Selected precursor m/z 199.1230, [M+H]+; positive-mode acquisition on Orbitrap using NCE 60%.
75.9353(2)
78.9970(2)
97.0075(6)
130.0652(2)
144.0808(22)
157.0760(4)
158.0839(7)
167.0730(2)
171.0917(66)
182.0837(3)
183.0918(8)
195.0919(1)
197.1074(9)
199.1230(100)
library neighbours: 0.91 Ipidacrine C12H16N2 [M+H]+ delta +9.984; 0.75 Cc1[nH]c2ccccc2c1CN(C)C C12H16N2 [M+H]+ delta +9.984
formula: C13H14N2
precursor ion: C13H15N2+
fragments: 183.0918 C12H11N2+; 171.0917 C11H11N2+; 158.0839 C10H10N2+; 157.0760 C10H9N2+
neutral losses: C2H4 (ethylene) to 171.0917
rdbe: 8
smiles: Nc1c2c(nc3ccccc13)CCCC2
name: Tacrine
